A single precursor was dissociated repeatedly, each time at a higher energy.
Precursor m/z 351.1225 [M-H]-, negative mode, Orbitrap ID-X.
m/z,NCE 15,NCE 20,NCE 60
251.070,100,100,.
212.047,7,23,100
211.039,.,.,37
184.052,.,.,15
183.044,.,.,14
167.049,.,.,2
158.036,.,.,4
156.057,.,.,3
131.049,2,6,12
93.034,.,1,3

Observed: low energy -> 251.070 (C16H11O3-) base peak; high energy -> 212.047 (C13H8O3-) base peak.
Question: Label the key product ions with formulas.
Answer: 251.070 C16H11O3-; 212.047 C13H8O3-; 211.039 C13H7O3-; 184.052 C12H8O2-; 183.044 C12H7O2-; 131.049 C9H7O-
Question: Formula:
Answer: C21H20O5
Question: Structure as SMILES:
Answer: C#CCOc1ccc(C(=O)c2ccc(OCCCCC(=O)O)cc2)cc1
